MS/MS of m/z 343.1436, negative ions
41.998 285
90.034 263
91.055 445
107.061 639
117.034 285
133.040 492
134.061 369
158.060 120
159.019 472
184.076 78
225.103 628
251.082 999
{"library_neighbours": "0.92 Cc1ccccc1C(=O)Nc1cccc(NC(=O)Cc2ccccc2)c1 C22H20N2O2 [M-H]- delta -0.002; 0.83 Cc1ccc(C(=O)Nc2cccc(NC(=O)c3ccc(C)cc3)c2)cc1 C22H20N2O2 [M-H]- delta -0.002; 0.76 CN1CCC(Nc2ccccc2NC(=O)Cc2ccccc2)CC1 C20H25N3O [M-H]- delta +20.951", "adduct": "[M-H]-", "candidate_formulas": "C16H25ClN2O4 (+1.7 ppm), C14H24N4O4S (-2.8 ppm), C19H24ClF3 (-2.9 ppm), C22H20N2O2 (-4.7 ppm); 31 CHNOPSFCl formulas within 5 ppm", "formula": "C22H20N2O2", "neutral_losses": "C7H8 (toluene) to 251.082", "diagnostic_ions": "41.998 = cyanate", "groups": "amide; benzene ring", "smiles": "Cc1ccc(NC(=O)c2cccc(NC(=O)Cc3ccccc3)c2)cc1", "instrument": "Orbitrap ID-X", "collision_energy": "NCE 60%"}
